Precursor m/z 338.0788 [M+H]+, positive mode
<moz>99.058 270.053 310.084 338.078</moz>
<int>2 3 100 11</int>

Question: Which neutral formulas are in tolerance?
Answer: C12H14F3N3O3S (+2.2 ppm), C17H11N3O5 (+4.9 ppm), C12H9F2N7O3 (-5.8 ppm), C13H13FN5O3P (-7.4 ppm), C15H17ClN3O2P (-9.4 ppm); 95 CHNOPSFCl formulas within 10 ppm
Question: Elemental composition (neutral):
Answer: C12H14F3N3O3S
Question: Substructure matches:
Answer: lactam; sulfonamide; pyridine; piperazine; trifluoromethyl
Question: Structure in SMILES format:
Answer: CCC1C(=O)NCCN1S(=O)(=O)c1ccc(C(F)(F)F)nc1
Question: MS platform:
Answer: Bruker timsTOF Pro 2
Question: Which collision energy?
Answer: 20 eV
Question: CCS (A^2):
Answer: 169.3
